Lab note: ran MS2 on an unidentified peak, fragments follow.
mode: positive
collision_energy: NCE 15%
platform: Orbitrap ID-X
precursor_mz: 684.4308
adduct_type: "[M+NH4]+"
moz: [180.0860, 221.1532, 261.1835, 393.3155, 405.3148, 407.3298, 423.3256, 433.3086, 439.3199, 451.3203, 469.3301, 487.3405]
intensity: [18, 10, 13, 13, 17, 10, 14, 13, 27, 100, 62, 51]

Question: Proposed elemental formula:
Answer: C36H58O11
Question: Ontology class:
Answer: Terpene glycosides
Question: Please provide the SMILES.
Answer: CC1(C)CCC2(C(=O)OC3OC(CO)C(O)C(O)C3O)CCC3(C)C(=CCC4C5(C)CC(O)C(O)C(C)(CO)C5C(O)CC43C)C2C1
Question: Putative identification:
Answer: chebuloside II
